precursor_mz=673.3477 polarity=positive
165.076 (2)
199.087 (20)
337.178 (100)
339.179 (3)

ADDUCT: [2M+H]+
FORMULA: C18H20N6O
PRECURSOR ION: C36H41N12O2+
FRAGMENTS: 337.178 C18H21N6O+; 199.087 C12H11N2O+
NAME: 3,5-dimethyl-4-{3-methyl-5H,6H,7H,8H-[1,2,4]triazolo[4,3-a]pyrazine-7-carbonyl}-1-phenyl-1H-pyrazole
SMILES: Cc1nn(-c2ccccc2)c(C)c1C(=O)N1CCn2c(C)nnc2C1
INSTRUMENT: Bruker timsTOF Pro 2
COLLISION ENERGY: stepped 20/40/60 eV
CCS: 257.2
